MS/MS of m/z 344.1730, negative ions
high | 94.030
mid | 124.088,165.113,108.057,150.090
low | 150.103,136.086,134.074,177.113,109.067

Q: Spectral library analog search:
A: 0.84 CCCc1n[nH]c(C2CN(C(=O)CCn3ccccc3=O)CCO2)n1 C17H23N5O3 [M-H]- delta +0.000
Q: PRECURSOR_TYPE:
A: [M-H]-
Q: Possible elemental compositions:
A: C17H23N5O3 (+0.5 ppm), C12H24ClN9O (+3.0 ppm), C14H29F2NO4S (+5.0 ppm), C11H28ClN5O5 (+6.9 ppm); 37 CHNOPSFCl formulas within 10 ppm
Q: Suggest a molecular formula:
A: C17H23N5O3
Q: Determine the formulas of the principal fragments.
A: 165.113 C8H13N4-, 124.088 C6H10N3-, 94.030 C5H4NO-
Q: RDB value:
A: 9
Q: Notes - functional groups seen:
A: amide; pyridine; morpholine
Q: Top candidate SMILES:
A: CC(C)c1n[nH]c(C2CN(C(=O)CCn3ccccc3=O)CCO2)n1
Q: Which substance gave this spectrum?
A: 1-(3-oxo-3-{2-[3-(propan-2-yl)-1H-1,2,4-triazol-5-yl]morpholin-4-yl}propyl)-1,2-dihydropyridin-2-one
Q: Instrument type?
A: Bruker timsTOF Pro 2
Q: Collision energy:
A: 60 eV
Q: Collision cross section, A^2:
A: 182.1
